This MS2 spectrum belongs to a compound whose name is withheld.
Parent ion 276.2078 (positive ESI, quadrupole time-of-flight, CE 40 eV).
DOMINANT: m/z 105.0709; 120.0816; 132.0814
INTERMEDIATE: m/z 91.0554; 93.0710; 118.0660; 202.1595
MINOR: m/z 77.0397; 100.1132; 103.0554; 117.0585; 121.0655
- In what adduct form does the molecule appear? [M+H]+
- What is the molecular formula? C16H25N3O
- Proposed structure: CC1CCCN(Cc2ccccc2CNC(=O)CN)C1
